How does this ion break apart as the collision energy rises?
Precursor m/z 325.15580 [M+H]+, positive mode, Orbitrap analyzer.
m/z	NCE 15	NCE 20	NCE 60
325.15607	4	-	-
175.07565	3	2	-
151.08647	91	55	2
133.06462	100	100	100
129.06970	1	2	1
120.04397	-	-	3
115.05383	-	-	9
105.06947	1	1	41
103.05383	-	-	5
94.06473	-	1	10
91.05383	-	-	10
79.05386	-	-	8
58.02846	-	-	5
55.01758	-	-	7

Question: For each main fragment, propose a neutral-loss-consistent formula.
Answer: 151.08647 C8H11N2O+, 133.06462 C9H9O+, 105.06947 C8H9+, 94.06473 C6H8N+, 91.05383 C7H7+
Question: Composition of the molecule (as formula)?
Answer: C19H20N2O3
Question: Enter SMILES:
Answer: CNC(=O)c1cccc(NC(=O)CC2OCCc3ccccc32)c1
